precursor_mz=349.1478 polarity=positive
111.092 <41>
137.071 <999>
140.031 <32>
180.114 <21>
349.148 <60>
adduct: [M+H]+
candidate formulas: C17H18F2N4O2 (+2.1 ppm), C11H20F4N4O4 (-4.4 ppm), C10H15F3N10O (+6.6 ppm), C12H21FN6O3S (+7.3 ppm), C17H23F3O2S (+9.9 ppm); 73 CHNOPSFCl formulas within 10 ppm
formula: C17H18F2N4O2
fragments: 140.031 C7H4F2N+; 137.071 C7H9N2O+; 111.092 C6H11N2+
smiles: Cc1nn(C)c(C)c1C(=O)NC1CCN(c2c(F)cccc2F)C1=O
instrument: Bruker timsTOF Pro 2
collision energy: 20/40/60 eV combined
ccs: 186.1
